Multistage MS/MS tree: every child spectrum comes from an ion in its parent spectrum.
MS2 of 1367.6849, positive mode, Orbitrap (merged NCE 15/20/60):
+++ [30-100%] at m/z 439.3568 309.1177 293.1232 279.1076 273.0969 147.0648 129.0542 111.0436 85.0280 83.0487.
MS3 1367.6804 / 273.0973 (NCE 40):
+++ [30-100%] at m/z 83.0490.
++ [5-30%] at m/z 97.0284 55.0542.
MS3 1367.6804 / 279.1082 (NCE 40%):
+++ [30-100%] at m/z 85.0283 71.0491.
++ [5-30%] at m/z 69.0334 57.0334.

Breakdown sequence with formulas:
C65H107O30+, minus C53H90O23 gives C12H17O7+
C65H107O30+, minus C54H88O22 gives C11H19O8+
Question: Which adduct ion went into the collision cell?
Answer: [M+H]+
Question: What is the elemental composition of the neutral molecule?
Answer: C65H106O30
Question: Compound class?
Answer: Lipids and lipid-like molecules / Prenol lipids
Question: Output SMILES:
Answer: CC1OC(OC2C(CO)OC(OCC3OC(OC(=O)C45CCC(C)(C)CC4C4=CCC6C7(C)CCC(OC8OCC(OC9OC(CO)C(O)C(O)C9O)C(O)C8OC8OC(C)C(O)C(O)C8O)C(C)(C)C7CCC6(C)C4(C)CC5)C(O)C(O)C3O)C(O)C2O)C(O)C(O)C1O
Question: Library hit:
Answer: Hederacolchiside E
Question: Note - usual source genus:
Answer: Hedera
